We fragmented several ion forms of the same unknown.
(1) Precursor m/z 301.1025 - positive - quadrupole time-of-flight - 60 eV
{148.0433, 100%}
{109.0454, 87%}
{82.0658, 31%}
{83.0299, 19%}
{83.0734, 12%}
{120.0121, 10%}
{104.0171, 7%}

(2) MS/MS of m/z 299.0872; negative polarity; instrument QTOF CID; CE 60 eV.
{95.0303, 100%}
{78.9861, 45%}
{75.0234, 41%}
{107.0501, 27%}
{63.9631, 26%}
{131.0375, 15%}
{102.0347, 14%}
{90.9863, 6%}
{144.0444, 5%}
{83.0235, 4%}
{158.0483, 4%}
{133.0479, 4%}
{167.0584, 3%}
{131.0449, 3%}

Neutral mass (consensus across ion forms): 300.0952 from 301.1025 as [M+H]+, 300.0945 from 299.0872 as [M-H]-
formula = C13H17FN2O3S
fragments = from the [M-H]- precursor, 131.0375 C8H5NO-, 95.0303 C6H4F-, 78.9861 CH3O2S-, 75.0234 C6H3-, 63.9631 O2S-
smiles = O=C(CN1CCS(=O)(=O)CC1)NCc1ccccc1F
